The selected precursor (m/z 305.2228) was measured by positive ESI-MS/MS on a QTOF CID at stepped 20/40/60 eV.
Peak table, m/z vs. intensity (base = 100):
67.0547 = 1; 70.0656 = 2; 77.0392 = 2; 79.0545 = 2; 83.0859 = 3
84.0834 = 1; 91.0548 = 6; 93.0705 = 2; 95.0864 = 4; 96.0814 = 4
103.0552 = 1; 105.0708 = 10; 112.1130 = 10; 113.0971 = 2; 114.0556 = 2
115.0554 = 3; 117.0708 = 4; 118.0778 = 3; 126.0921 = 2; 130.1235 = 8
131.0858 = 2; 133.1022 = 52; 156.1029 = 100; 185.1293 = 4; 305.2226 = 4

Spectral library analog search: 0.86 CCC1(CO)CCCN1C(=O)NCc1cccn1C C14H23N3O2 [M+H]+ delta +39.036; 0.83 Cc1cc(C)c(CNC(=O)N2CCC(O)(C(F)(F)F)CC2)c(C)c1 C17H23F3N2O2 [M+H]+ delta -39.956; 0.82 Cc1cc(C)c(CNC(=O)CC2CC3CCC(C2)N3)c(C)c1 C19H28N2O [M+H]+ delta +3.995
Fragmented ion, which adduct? [M+H]+
Give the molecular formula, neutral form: C18H28N2O2
Precursor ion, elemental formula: C18H29N2O2+
What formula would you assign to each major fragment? 156.1029 C8H14NO2+; 133.1022 C10H13+; 130.1235 C7H16NO+; 112.1130 C7H14N+; 105.0708 C8H9+
Moieties: alcohol, urea, benzene ring, piperidine
Elucidated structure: Cc1cc(C)c(CNC(=O)N2CCC(C)(CO)CC2)c(C)c1
